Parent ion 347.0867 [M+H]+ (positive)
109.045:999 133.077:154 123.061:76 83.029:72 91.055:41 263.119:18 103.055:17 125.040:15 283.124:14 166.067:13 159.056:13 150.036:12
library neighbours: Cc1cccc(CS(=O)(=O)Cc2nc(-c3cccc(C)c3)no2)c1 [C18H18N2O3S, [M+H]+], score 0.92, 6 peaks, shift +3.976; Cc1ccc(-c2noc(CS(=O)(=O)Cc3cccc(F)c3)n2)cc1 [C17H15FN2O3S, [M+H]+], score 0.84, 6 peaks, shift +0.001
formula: C17H15FN2O3S
fragments: 133.077 C8H9N2+, 109.045 C7H6F+, 91.055 C7H7+
diagnostic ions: 109.045 = fluorobenzyl, 91.055 = benzyl/tropylium
groups: sulfone; benzene ring; aryl fluoride
smiles: c1(CS(=O)(=O)Cc2nc(-c3cccc(C)c3)no2)ccc(F)cc1
instrument: Bruker timsTOF Pro 2
collision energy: stepped 20/40/60 eV
ccs: 171.3
